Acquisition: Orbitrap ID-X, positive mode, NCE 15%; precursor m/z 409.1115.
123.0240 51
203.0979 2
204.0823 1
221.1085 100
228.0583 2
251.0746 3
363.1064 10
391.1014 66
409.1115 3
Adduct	[M+H]+
Candidate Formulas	C20H21FO6S (-0.2 ppm), C13H29O8PS2 (+0.2 ppm), C16H20N6O3S2 (+1.0 ppm), C20H19ClF2N2O3 (-2.5 ppm), C11H21ClF3N6O3P (-2.7 ppm); 109 CHNOPSFCl formulas within 5 ppm
Formula	C20H19ClF2N2O3
Fragments	391.1014 C20H18ClF2N2O2+, 221.1085 C12H14FN2O+, 123.0240 C7H4FO+
Neutral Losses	H2O (water) to 391.1014
Smiles	C(=O)(c1ccc(F)cc1)N1CCCN(C(=O)C(O)c2ccc(Cl)cc2F)CC1
